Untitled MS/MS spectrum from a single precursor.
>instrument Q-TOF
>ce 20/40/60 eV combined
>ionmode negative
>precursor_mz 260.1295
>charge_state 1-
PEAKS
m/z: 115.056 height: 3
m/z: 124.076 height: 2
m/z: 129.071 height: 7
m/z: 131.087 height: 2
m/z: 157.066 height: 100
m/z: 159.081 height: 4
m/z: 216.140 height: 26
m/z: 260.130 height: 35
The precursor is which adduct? [M-H]-. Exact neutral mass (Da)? 261.1365. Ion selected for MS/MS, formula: C15H18NO3-. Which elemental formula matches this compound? C15H19NO3. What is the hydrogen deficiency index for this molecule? 7. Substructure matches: carboxylic acid, amide, benzene ring. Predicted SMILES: CCN(CC(=O)O)C(=O)C1CC1c1ccccc1C.
